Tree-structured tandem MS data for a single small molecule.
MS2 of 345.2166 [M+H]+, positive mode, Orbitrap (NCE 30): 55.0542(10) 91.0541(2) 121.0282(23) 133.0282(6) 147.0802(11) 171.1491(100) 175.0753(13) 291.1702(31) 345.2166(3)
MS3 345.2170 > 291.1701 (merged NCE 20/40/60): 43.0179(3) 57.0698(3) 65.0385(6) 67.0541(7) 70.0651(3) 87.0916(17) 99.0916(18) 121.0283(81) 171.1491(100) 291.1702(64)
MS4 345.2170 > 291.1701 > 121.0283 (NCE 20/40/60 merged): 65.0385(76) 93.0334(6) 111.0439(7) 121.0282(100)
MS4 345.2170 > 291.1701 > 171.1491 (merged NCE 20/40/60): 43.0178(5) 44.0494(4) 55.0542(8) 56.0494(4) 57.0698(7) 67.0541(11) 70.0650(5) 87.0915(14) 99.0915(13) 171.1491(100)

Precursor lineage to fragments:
C20H29N2O3+ -(C4H6)-> C16H23N2O3+ -(C9H18N2O)-> C7H5O2+
C20H29N2O3+ -(C4H6)-> C16H23N2O3+ -(C7H4O2)-> C9H19N2O+
- Formula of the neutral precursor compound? C20H28N2O3
- Annotated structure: O=C(c1ccccc1OCC1CC1)N1CCN(C2CCOCC2)CC1
